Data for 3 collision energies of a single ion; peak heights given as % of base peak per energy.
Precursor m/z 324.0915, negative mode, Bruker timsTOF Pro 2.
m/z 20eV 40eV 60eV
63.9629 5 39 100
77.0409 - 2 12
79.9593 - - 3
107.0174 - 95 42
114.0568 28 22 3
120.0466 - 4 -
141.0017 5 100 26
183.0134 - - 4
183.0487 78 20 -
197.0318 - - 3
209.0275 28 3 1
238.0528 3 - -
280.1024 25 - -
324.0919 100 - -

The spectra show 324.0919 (C15H18NO5S-) as the strongest signal at low energy, with 63.9629 (O2S-) taking its place at high energy.
Adduct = [M-H]-
Fragments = 280.1024 C14H18NO3S-, 209.0275 C10H9O3S-, 183.0487 C9H11O2S-, 141.0017 C6H5O2S-, 114.0568 C5H8NO2-, 107.0174 C3H7O2S-, 77.0409 C6H5-, 63.9629 O2S-
Formula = C15H19NO5S
Smiles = CCCS(=O)(=O)c1ccccc1C(=O)N1CCC(C(=O)O)C1
